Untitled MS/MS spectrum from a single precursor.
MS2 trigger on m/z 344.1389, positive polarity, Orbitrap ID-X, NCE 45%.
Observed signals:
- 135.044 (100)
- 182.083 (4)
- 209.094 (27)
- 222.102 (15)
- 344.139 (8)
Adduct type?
[M+H]+
Major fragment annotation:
222.102 C14H12N3+; 209.094 C13H11N3+; 135.044 C8H7O2+
m/z 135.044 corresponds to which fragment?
C8H7O2+
Neutral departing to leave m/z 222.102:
C7H6O2
Formula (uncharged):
C21H17N3O2
What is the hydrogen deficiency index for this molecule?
15
Functional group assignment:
aniline nitrogen; benzene ring; imidazole
Suggested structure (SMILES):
c1cc(NCc2ccc3c(c2)OCO3)cc(-c2nc3ccccc3[nH]2)c1
